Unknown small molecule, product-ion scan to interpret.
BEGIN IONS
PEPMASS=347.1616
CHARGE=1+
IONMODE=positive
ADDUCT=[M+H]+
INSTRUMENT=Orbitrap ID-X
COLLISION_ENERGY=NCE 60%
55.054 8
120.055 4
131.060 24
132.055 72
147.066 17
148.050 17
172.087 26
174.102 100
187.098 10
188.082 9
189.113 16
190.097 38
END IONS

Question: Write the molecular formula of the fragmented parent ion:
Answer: C19H19N6O+
Question: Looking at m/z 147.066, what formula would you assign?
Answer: C7H7N4+
Question: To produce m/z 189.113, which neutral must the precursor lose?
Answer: C9H6N2O
Question: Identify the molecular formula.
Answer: C19H18N6O
Question: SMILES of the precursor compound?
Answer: C(c1nc(-c2ccnc(N3CCCC3)c2)no1)c1c[nH]c2ncccc12
